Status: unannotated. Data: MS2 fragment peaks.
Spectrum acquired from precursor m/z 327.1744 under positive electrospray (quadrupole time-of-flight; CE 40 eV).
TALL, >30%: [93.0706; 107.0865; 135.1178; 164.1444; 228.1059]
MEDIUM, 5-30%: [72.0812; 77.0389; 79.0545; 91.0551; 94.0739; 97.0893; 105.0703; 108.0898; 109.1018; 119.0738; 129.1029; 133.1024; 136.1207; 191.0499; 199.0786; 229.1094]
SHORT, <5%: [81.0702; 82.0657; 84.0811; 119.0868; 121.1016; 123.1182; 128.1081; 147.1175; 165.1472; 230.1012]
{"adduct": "[M+H]+", "formula": "C16H26N2O3S", "smiles": "CN(C(=O)CN1C2CC3CCC2(CS1(=O)=O)C3(C)C)C1CC1"}
